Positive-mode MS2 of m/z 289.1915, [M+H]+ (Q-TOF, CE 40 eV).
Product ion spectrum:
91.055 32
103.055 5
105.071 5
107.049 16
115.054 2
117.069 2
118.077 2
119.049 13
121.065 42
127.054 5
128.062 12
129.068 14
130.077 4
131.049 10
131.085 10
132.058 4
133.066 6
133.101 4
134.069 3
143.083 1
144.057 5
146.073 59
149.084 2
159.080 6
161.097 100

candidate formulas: C17H24N2O2 (+1.5 ppm), C14H25FN2O3 (-2.4 ppm), C15H29O3P (-4.2 ppm); 9 CHNOPSFCl formulas within 10 ppm
formula: C17H24N2O2
precursor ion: C17H25N2O2+
smiles: COc1ccc(C(NC(=O)NC2(C)CCC2)C2CC2)cc1
